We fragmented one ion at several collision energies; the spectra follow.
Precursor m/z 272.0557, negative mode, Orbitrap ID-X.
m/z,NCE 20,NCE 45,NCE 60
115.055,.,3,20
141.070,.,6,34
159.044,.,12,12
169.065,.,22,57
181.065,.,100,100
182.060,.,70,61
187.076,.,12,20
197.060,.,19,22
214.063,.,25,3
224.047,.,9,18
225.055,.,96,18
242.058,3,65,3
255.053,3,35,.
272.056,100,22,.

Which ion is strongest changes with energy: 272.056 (C14H10NO5-) at the low end, 181.065 (C13H9O-) at the high end.
1. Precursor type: [M-H]-
2. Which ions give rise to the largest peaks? 255.053 C14H9NO4-; 242.058 C14H10O4-; 225.055 C14H9O3-; 224.047 C14H8O3-; 214.063 C13H10O3-; 197.060 C13H9O2-; 181.065 C13H9O-; 169.065 C12H9O-
3. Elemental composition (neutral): C14H11NO5
4. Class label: Benzophenones
5. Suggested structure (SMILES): Cc1ccc(C(=O)c2cc(O)c(O)c([N+](=O)[O-])c2)cc1
6. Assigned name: Tolcapone
